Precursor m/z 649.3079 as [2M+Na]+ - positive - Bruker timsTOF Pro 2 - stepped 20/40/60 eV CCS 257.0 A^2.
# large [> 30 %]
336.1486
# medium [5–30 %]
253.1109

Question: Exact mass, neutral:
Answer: 313.1590
Question: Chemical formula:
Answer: C18H20FN3O
Question: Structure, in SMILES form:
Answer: N(C(=O)N(CCc1ccccn1)Cc1ccc(F)cc1)C1CC1
